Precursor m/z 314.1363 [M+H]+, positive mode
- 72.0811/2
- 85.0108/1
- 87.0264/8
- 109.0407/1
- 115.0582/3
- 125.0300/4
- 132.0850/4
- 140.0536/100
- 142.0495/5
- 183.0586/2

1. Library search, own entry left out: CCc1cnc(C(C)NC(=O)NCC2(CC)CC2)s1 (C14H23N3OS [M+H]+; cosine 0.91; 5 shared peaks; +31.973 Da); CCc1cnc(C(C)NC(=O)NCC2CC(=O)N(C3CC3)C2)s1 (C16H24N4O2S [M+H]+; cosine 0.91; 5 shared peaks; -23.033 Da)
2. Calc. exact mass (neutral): 313.1283
3. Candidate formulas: C14H15N7O2 (+1.0 ppm), C14H23N3OS2 (+2.5 ppm), C12H28NO2PS2 (-2.8 ppm), C19H20FNS (-3.3 ppm), C10H23N3O6S (-5.5 ppm); 37 CHNOPSFCl formulas within 10 ppm
4. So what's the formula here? C14H23N3OS2
5. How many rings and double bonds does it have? 5
6. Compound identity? N-[1-(5-ethyl-1,3-thiazol-2-yl)ethyl]-2,2-dimethylthiomorpholine-4-carboxamide
7. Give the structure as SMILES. CCc1cnc(C(C)NC(=O)N2CCSC(C)(C)C2)s1
8. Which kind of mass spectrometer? Bruker timsTOF Pro 2
9. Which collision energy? 40 eV
10. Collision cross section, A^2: 175.2
